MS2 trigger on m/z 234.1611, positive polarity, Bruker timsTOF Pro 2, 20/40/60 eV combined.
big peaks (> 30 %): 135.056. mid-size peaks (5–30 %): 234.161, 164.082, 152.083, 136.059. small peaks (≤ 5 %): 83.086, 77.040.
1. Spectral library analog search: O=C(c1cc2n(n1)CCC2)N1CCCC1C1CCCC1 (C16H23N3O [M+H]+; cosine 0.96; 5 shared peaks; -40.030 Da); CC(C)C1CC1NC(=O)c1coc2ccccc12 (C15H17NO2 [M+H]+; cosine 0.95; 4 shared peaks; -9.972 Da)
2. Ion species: [M+H-H2O]+
3. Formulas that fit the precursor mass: C10H22FN3O3 (-0.5 ppm), C12H26ClNO2 (-3.3 ppm), C13H21N3O2 (+4.0 ppm), C8H22ClN7 (+7.4 ppm), C10H25N3O2S (-9.4 ppm); 6 CHNOPSFCl formulas within 10 ppm
4. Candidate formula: C13H21N3O2
5. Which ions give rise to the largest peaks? 164.082 C8H10N3O+, 152.083 C7H10N3O+, 135.056 C7H7N2O+
6. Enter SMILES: CC(C)C(C)(O)CNC(=O)c1n[nH]c2c1CCC2
